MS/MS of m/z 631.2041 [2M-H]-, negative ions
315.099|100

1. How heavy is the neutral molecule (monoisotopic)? 316.1059
2. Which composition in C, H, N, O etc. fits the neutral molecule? C16H16N2O5
3. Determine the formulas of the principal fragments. 315.099 C16H15N2O5-
4. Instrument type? Bruker timsTOF Pro 2
5. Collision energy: 20 eV
6. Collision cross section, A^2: 234.6
